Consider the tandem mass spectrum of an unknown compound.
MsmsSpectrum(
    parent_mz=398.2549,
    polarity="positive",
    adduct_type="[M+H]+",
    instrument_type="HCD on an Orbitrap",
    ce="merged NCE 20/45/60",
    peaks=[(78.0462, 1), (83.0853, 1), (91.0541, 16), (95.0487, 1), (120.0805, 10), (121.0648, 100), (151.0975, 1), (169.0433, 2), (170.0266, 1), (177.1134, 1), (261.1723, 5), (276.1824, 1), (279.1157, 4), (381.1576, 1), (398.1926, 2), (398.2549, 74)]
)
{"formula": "C22H31N5O2", "groups": "amide; methoxy; aniline nitrogen; benzene ring; piperidine; pyrimidine", "smiles": "CCNc1cc(N2CCC(CCC(=O)NCc3ccc(OC)cc3)CC2)ncn1", "name": "3-{1-[6-(ETHYLAMINO)PYRIMIDIN-4-YL]PIPERIDIN-4-YL}-N-[(4-METHOXYPHENYL)METHYL]PROPANAMIDE"}
